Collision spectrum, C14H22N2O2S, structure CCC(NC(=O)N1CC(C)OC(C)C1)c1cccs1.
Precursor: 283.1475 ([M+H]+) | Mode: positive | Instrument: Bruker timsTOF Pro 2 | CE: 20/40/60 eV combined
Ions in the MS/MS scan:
+++ >30%: 97.0111 [C5H5S+] 125.0424 [C7H9S+] 142.0867 [C7H12NO2+]
++ 5-30%: 199.1446 [C10H19N2O2+] 116.1074 [C6H14NO+] 159.1132 [C7H15N2O2+] 84.0447 [C4H6NO+] 98.0968 [C6H12N+]
CCS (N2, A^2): 166.7
